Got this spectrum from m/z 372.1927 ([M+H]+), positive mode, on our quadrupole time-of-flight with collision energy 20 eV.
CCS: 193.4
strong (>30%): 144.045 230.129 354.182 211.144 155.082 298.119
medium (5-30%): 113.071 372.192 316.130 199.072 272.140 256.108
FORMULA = C20H25N3O4
GROUPS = carboxylic acid; amide; benzene ring; indole; piperazine
SMILES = CC(C)(C)C(C(=O)O)C(=O)N1CCN(C(=O)c2cc3ccccc3[nH]2)CC1
